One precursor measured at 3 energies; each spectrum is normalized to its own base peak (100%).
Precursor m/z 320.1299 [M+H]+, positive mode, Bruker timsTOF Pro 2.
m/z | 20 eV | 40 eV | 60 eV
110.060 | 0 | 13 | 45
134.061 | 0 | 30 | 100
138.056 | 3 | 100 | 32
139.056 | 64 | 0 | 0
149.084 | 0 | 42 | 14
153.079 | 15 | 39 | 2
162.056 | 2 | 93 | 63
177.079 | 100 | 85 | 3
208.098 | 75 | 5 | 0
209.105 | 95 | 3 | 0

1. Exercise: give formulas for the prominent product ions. 209.105 C11H15NO3+; 153.079 C8H11NO2+; 139.056 C8H8FO+; 134.061 C8H8NO+; 110.060 C6H8NO+
2. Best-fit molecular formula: C17H18FNO4
3. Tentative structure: COc1ccc(NC(=O)C(C)Oc2ccc(F)cc2)cc1OC
4. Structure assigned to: N-(3,4-dimethoxyphenyl)-2-(4-fluorophenoxy)propanamide
